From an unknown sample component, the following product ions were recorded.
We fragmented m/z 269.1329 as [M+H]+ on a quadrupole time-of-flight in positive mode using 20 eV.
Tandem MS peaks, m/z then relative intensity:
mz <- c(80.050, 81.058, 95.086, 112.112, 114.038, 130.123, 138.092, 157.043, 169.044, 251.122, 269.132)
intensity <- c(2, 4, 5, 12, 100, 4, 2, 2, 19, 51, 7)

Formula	C13H20N2O2S
Smiles	Cc1ccc(NC(=O)NCC2CCCCC2O)s1
